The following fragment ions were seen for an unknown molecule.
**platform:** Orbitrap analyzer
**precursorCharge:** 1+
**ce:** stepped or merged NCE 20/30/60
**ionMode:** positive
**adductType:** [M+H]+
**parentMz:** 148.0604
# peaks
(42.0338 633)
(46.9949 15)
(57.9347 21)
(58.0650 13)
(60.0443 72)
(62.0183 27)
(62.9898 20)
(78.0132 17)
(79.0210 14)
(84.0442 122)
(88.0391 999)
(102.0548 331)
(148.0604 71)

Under [M+H]+, neutral M equals 148.0604 - 1.0073 = 147.0531 Da.
Tolerance 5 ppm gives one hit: C5H9NO4, mass error -0.2 ppm, RDBE 2.
Going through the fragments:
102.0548 C4H8NO2+, loss of formic acid (or H2O + CO) (CH2O2)
88.0391 C3H6NO2+, loss of acetic acid (C2H4O2)
84.0442 C4H6NO+, loss of CH4O3
60.0443 C2H6NO+, loss of C3H4O3
42.0338 C2H4N+, loss of C3H6O4
Parts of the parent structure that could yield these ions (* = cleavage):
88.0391 *C(NC)C(=O)O
Answer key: N-methyl-D-aspartic acid (C5H9NO4); SMILES CNC(CC(=O)O)C(=O)O
Stereo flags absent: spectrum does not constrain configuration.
